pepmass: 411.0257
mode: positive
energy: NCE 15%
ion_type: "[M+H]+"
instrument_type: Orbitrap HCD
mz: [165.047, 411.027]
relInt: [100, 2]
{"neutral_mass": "410.0178", "formula": "C19H17Cl3N2S", "fragments": "165.047 C10H10Cl+", "class": "Benzenoids > Benzene and substituted derivatives > Phenylbutylamines", "groups": "thioether; benzene ring; imidazole; aryl chloride", "smiles": "Clc1ccc(CCC(Cn2ccnc2)Sc2c(Cl)cccc2Cl)cc1", "name": "Butoconazole"}
